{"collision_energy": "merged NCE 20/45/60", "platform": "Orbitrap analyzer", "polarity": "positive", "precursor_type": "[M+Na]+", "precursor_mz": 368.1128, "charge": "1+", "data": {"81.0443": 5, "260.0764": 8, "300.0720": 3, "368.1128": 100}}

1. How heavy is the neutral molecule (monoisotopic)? 345.1244
2. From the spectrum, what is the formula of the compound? C18H20ClN3O2
3. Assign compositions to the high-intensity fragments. 81.0443 C4H5N2+
4. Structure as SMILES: o1nc(C2CC2)nc1CC1CCCN(C(=O)c2ccccc2Cl)C1
